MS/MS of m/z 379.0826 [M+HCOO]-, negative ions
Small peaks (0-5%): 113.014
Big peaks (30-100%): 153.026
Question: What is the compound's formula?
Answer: C16H10F4N4
Question: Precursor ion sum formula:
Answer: C17H11F4N4O2-
Question: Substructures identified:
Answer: aniline nitrogen; benzene ring; pyrimidine; aryl fluoride
Question: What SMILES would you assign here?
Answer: Fc1cc(F)cc(Nc2ccnc(Nc3cc(F)cc(F)c3)n2)c1
Question: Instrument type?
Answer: Orbitrap ID-X
Question: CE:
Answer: NCE 60
